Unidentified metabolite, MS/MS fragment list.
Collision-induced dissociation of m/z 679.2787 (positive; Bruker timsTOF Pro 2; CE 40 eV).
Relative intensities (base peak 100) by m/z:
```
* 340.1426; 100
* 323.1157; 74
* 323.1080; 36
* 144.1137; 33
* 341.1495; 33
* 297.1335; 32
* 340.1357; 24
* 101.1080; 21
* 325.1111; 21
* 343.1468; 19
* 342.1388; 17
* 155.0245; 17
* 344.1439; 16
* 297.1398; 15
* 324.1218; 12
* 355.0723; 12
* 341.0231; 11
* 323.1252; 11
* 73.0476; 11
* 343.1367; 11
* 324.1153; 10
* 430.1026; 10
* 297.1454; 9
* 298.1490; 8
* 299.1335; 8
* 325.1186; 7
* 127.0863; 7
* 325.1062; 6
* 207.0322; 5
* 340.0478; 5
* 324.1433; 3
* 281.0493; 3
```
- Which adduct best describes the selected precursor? [2M+H]+
- Write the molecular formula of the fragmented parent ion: C32H45Cl2N6O6+
- Interpret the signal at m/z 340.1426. C16H23ClN3O3+
- Molecular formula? C16H22ClN3O3
- Identify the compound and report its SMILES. COc1ccc(CCC(=O)N2CCCN(C(N)=O)CC2)cc1Cl
